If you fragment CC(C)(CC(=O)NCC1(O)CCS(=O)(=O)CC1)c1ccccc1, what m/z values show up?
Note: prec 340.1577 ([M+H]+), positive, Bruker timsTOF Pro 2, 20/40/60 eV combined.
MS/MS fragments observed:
abundant (> 30 %) at m/z 91.055, 119.086, 322.148.
less abundant (5–30 %) at m/z 161.097, 162.059, 180.069, 340.159.
